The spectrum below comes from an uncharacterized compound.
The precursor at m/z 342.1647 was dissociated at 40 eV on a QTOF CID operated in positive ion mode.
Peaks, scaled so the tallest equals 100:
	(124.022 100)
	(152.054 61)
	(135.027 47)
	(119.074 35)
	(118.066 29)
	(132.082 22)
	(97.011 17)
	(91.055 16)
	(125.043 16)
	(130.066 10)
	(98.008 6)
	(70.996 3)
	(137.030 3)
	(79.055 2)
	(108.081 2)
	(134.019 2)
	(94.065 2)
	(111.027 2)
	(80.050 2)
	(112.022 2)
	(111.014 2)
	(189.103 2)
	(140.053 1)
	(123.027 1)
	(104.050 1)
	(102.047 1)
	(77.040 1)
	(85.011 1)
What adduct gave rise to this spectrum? [M+H]+. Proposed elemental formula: C19H23N3OS. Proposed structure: CNC(=O)C1Cc2ccccc2CN1Cc1cnc(C2CCC2)s1. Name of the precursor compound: (3S)-2-[(2-cyclobutyl-1,3-thiazol-5-yl)methyl]-N-methyl-1,2,3,4-tetrahydroisoquinoline-3-carboxamide.
